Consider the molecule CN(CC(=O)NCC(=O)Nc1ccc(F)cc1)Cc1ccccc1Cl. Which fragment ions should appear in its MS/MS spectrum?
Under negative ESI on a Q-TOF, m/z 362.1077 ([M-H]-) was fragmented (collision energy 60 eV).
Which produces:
110.0419 Th, 999; 167.0630 Th, 211; 150.0365 Th, 24; 90.0352 Th, 21
CCS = 186.2
